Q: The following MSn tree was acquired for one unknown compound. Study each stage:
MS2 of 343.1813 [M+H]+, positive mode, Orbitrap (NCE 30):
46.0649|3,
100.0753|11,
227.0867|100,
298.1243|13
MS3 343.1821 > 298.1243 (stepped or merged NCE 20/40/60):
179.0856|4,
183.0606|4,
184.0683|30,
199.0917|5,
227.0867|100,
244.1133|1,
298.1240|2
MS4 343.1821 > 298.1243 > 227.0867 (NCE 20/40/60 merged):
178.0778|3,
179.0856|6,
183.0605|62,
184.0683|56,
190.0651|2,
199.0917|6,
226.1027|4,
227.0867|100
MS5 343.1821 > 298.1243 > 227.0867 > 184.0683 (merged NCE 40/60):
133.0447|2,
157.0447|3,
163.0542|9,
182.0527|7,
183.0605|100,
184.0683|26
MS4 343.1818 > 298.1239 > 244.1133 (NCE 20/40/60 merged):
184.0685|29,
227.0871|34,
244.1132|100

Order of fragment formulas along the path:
C20H24FN2O2+ -(C2H7N)-> C18H17FNO2+ -(C3H5NO)-> C15H12FO+ -(C2H3O)-> C13H9F+
C20H24FN2O2+ -(C2H7N)-> C18H17FNO2+ -(C3H2O)-> C15H15FNO+
1. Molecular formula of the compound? C20H23FN2O2
2. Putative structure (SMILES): Cc1ccc(-c2ccc(C(=O)NCCC(=O)N(C)C)c(F)c2)cc1C
